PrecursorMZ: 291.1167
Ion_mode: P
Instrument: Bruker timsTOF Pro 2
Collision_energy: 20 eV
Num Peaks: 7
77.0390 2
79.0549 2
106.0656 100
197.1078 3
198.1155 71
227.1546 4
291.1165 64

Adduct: [M+H]+
Candidate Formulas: C15H18N2O2S (+1.8 ppm), C14H20ClFO3 (+3.2 ppm), C17H16F2O2 (-8.3 ppm); 37 CHNOPSFCl formulas within 10 ppm
Formula: C15H18N2O2S
Precursor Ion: C15H19N2O2S+
Smiles: CCS(=O)(=O)c1ccccc1NCc1cncc(C)c1
